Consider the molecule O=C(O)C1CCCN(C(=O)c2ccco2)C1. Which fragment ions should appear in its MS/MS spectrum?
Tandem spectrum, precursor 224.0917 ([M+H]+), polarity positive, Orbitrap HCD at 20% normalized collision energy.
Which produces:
M/Z | int [%] | assignment
206.0812 | 100 | C11H12NO3+
95.0127 | 68 | C5H3O2+
224.0918 | 33 | C11H14NO4+
178.0863 | 24 | C10H12NO2+
94.0651 | 18 | C6H8N+
156.0655 | 10 | C7H10NO3+
138.0550 | 9 | C7H8NO2+
112.0757 | 8 | C6H10NO+
128.0707 | 2 | C6H10NO2+
174.0762 | 2 | 
